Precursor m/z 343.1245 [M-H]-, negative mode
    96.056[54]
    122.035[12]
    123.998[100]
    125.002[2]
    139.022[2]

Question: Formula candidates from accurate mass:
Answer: C17H20N4O2S (+3.1 ppm), C16H24O6S (+7.0 ppm), C18H21N2O3P (+8.1 ppm); 69 CHNOPSFCl formulas within 10 ppm
Question: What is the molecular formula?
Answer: C17H20N4O2S
Question: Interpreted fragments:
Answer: 122.035 C5H4N3O-; 96.056 C4H6N3-
Question: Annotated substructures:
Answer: amide, methoxy, nitrile, thioether, benzene ring, pyrazole
Question: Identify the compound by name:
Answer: N-[1-(2-cyanoethyl)-3-methyl-1H-pyrazol-5-yl]-2-[(4-methoxyphenyl)sulfanyl]propanamide
Question: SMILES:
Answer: n1(CCC#N)nc(C)cc1NC(=O)C(C)Sc1ccc(OC)cc1
Question: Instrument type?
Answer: Bruker timsTOF Pro 2
Question: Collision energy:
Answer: 60 eV
Question: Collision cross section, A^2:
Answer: 180.7
